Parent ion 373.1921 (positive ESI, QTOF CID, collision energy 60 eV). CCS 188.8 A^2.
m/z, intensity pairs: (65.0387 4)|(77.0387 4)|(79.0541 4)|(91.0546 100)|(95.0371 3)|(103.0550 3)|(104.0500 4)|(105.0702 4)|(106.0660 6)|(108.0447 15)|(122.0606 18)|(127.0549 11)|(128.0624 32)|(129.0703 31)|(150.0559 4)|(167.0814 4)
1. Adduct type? [M+H]+
2. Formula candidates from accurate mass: C24H24N2O2 (+2.8 ppm), C21H28N2O2S (-6.2 ppm), C17H29FN4S2 (+8.2 ppm); 70 CHNOPSFCl formulas within 10 ppm
3. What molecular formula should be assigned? C24H24N2O2
4. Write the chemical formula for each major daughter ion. 129.0703 C10H9+, 128.0624 C10H8+, 91.0546 C7H7+
5. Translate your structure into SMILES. O=C(CCc1ccc(=O)[nH]c1)NC(c1ccccc1)C1CC1c1ccccc1
6. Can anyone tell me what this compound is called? 3-(6-oxo-1,6-dihydropyridin-3-yl)-N-[phenyl(2-phenylcyclopropyl)methyl]propanamide
